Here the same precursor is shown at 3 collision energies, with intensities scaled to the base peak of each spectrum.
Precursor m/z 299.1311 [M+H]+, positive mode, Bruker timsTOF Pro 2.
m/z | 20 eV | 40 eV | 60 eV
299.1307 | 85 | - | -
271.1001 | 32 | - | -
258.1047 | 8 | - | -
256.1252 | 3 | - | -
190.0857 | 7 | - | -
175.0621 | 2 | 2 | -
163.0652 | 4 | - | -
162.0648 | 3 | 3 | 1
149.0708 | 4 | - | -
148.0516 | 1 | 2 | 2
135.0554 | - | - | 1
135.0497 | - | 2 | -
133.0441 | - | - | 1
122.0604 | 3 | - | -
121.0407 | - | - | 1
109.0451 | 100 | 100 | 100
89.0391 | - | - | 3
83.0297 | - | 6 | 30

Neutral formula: C16H15FN4O. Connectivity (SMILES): Cc1noc2ncnc(N(Cc3ccccc3F)C3CC3)c12.
